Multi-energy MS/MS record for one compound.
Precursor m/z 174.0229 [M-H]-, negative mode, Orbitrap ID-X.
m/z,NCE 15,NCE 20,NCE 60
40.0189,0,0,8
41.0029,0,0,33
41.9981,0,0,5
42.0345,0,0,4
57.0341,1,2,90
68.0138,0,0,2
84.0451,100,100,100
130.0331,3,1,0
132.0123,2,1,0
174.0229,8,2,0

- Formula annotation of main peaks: 84.0451 C4H6NO-; 57.0341 C3H5O-; 41.0029 C2HO-
- Write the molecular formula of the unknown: C6H9NO3S
- Any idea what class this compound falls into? Carboxylic acids and derivatives / Amino acids, peptides, and analogues
- Canonical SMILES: CC(=O)N1CSCC1C(=O)O
